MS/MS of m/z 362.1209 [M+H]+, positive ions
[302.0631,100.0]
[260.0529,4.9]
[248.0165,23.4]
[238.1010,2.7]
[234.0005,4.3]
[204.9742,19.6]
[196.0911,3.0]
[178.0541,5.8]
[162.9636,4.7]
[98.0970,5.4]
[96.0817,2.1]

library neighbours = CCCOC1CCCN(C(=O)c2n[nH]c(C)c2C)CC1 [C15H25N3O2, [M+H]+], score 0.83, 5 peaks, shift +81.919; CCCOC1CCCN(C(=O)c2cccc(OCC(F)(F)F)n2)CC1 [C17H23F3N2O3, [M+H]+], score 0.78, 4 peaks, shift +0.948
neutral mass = 361.1130
candidate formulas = C16H18F3NO5 (-0.2 ppm), C14H23N3O4S2 (+1.7 ppm), C17H16F5NO2 (+9.7 ppm); 93 CHNOPSFCl formulas within 10 ppm
formula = C14H23N3O4S2
precursor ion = C14H24N3O4S2+
smiles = C(CC)OC1CCCN(S(=O)(=O)c2cnc(NC(C)=O)s2)CC1
instrument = Bruker timsTOF Pro 2
collision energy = 20 eV
ccs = 182.2
